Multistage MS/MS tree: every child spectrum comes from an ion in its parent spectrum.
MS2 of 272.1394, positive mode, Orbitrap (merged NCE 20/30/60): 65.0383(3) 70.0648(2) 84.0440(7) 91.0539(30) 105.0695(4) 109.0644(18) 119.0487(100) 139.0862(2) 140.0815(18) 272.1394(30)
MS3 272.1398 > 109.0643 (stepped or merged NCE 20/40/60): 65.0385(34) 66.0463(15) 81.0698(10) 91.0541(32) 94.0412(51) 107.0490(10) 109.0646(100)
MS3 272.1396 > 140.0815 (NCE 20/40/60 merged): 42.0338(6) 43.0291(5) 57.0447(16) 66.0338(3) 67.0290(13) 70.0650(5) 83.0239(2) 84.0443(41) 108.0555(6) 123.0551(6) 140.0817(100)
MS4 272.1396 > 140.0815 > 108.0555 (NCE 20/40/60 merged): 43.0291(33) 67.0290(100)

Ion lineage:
C15H18N3O2+ -(C9H8O)-> C6H10N3O+ -(CH4O)-> C5H6N3+
- Precursor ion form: [M+H]+
- Empirical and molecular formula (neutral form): C15H17N3O2
- Translate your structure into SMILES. Cc1ccc(C(=O)N2CCC(c3cc(O)[nH]n3)C2)cc1
